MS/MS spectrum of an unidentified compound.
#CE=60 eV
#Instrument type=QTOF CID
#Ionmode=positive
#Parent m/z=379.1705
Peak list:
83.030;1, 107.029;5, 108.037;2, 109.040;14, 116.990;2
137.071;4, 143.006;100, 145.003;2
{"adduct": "[M+H]+", "formula": "C19H24ClFN4O", "smiles": "CCn1nc(C)cc1C(=O)NC1CCN(Cc2c(F)cccc2Cl)CC1"}
